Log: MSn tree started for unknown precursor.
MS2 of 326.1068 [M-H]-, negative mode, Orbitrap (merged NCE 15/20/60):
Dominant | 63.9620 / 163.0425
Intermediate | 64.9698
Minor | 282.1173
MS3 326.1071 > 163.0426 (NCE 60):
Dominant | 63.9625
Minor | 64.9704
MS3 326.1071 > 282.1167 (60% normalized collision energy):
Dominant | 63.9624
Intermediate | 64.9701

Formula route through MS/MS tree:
C15H20NO5S- -(C9H9NO2)-> C6H11O3S-
C15H20NO5S- -(CO2)-> C14H20NO3S-
From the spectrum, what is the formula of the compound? C15H21NO5S. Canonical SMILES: Cc1cccc(C(NS(=O)(=O)CC2CCCCO2)C(=O)O)c1.
